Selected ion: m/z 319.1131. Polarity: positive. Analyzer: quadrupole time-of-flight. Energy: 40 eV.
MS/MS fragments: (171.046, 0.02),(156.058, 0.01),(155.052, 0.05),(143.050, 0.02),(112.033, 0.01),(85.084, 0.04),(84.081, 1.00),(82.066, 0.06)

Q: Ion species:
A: [M+H]+
Q: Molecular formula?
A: C13H19FN2O4S
Q: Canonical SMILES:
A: COc1cc(F)c(S(=O)(=O)NC2CCNCC2)cc1OC
Q: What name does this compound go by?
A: 2-fluoro-4,5-dimethoxy-N-(piperidin-4-yl)benzene-1-sulfonamide
